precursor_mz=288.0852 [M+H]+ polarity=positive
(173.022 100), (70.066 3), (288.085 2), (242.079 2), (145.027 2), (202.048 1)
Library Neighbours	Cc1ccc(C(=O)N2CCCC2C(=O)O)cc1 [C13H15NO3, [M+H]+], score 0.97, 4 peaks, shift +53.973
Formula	C13H12F3NO3
Precursor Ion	C13H13F3NO3+
Groups	carboxylic acid; amide; benzene ring; trifluoromethyl
Smiles	C=CCN(CC(=O)O)C(=O)c1cccc(C(F)(F)F)c1
Instrument	Bruker timsTOF Pro 2
Collision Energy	20 eV
